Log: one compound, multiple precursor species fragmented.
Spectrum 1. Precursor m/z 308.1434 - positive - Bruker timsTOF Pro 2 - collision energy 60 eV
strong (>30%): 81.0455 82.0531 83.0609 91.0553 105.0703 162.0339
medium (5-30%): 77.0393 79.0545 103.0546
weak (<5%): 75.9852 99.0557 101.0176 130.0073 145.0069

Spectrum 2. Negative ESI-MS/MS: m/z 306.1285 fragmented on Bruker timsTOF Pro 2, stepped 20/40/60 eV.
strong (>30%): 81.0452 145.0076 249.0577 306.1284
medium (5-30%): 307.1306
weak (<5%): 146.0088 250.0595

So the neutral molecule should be 307.1361 from 308.1434 as [M+H]+, 307.1358 from 306.1285 as [M-H]-.
{"formula": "C15H21N3O2S", "fragments": "from the [M+H]+ precursor, 91.0553 C7H7+; 83.0609 C4H7N2+; 82.0531 C4H6N2+; 81.0455 C4H5N2+; 79.0545 C6H7+", "smiles": "CC(C)(C)C(NS(=O)(=O)c1cn(C)cn1)c1ccccc1"}
